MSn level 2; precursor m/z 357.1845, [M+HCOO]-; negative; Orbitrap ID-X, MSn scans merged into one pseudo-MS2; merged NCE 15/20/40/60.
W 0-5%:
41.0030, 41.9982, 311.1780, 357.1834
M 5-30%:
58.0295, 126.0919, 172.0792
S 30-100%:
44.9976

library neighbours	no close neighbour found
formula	C16H28N2O2S
fragments	172.0792 C8H14NOS-, 126.0919 C7H12NO-, 58.0295 C2H4NO-
smiles	O=C(CCSCCC(=O)NC1CCCC1)NC1CCCC1
